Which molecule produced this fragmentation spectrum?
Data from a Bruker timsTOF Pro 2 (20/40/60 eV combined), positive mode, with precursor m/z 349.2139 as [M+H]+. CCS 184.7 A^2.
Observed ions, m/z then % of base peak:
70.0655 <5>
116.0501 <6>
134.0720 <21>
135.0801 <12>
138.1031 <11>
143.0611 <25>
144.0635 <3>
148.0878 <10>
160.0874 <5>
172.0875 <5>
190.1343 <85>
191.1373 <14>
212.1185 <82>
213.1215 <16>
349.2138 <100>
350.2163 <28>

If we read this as [M+H]+, the neutral should be 349.2139 - 1.0073 = 348.2066 Da.
Within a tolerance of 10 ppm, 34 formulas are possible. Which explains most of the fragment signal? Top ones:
C20H24N6 +1.1 ppm, 81%
C17H25FN6O -2.2 ppm, 81%
C12H28N8O2S +3.0 ppm, 44%
C19H29ClN4 -4.2 ppm, 56%
C17H28N6S -8.6 ppm, 81%
Equal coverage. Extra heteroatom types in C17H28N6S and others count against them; C20H24N6 stands (+1.1 ppm, RDBE 12).
Fragment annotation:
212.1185 C13H14N3+, loss of C7H11N3
190.1343 C11H16N3+, loss of C9H9N3
160.0874 C9H10N3+, loss of C11H15N3
148.0878 C8H10N3+, loss of C12H15N3
143.0611 C9H7N2+, loss of C11H18N4
138.1031 C7H12N3+, loss of C13H13N3
135.0801 C7H9N3+, loss of C13H16N3
134.0720 C7H8N3+, loss of C13H17N3
70.0655 C4H8N+, loss of C16H17N5; pyrrolinium (proline/pyrrolidine immonium)
What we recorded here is 5-methyl-4-(2-{5H,6H,7H,8H,9H-[1,2,4]triazolo[4,3-a]azepin-3-yl}pyrrolidin-1-yl)quinazoline, with formula C20H24N6 and SMILES C1CCCCc2nnc(C3CCCN3c3ncnc4cccc(C)c34)n21.
